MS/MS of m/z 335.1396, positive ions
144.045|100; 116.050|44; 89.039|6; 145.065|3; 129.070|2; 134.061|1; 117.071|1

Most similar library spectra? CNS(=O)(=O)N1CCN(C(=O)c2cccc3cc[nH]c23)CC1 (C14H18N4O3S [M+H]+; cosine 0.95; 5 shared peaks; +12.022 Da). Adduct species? [M+H]+. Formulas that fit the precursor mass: C12H20ClFN6O2 (+0.9 ppm), C20H18N2O3 (+1.7 ppm), C14H19N6O2P (+4.8 ppm), C13H23FN4OS2 (+7.8 ppm), C14H23ClN2O5 (+8.3 ppm); 64 CHNOPSFCl formulas within 10 ppm. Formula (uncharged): C20H18N2O3. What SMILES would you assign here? c1(CC#N)cccc(C(=O)N2CC(C(=O)O)C(c3ccccc3)C2)c1. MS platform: Bruker timsTOF Pro 2. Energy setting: 40 eV. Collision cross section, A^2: 181.9.
